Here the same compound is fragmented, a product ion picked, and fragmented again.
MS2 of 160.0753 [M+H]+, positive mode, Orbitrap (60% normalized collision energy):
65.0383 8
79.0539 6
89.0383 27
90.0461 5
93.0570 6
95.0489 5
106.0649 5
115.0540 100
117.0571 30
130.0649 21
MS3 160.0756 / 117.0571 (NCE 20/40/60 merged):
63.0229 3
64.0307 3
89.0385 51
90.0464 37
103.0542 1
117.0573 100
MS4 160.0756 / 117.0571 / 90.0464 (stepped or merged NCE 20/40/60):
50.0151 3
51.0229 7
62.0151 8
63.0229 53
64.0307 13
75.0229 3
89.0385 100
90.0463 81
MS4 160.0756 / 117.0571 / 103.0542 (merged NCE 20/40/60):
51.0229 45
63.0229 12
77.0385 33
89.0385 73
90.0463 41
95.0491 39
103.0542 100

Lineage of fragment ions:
C10H10NO+, minus C2H3O gives C8H7N+, minus CHN gives C7H6+
C10H10NO+, minus C2H3O gives C8H7N+, minus N gives C8H7+
Question: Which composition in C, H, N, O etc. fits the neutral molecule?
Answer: C10H9NO
Question: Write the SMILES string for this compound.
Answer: Nc1cccc(-c2ccco2)c1
Question: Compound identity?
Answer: 3-(furan-2-yl)aniline
